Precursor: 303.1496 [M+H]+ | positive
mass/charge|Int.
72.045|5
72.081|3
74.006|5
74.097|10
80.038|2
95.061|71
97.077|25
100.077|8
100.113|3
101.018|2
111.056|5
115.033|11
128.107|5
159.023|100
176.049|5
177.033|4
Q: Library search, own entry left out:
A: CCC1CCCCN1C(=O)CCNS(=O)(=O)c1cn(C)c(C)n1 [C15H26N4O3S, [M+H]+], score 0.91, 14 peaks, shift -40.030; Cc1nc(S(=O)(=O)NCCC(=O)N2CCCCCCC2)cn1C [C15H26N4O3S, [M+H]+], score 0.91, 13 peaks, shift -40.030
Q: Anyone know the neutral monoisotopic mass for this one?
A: 302.1413
Q: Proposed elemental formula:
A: C12H22N4O3S
Q: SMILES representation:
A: CCN(CC)C(=O)CCNS(=O)(=O)c1cn(C)c(C)n1
Q: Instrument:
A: Bruker timsTOF Pro 2
Q: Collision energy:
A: 60 eV
Q: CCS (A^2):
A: 166.2
